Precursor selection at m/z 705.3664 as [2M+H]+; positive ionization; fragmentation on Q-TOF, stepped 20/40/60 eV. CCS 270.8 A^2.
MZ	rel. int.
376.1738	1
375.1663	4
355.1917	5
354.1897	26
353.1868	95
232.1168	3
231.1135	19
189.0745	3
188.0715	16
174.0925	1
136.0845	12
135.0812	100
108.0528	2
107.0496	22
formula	C21H24N2O3
precursor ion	C42H49N4O6+
diagnostic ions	107.0496 = hydroxybenzyl
smiles	CCOc1ccc(CN(C)C(=O)c2cccc(N3CCCC3=O)c2)cc1
